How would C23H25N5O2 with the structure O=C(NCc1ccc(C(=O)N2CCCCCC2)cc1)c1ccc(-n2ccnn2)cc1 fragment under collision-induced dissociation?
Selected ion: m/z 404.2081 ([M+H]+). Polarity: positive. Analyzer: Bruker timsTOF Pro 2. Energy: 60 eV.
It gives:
strong (>30%): 91.0546 [C7H7+] 144.0449 [C9H6NO+]
medium (5-30%): 98.0967 [C6H12N+] 116.0499 [C8H6N+] 105.0704 188.1436 [C13H18N+]
weak (<5%): 89.0393 [C7H5+] 216.1382 [C14H18NO+]
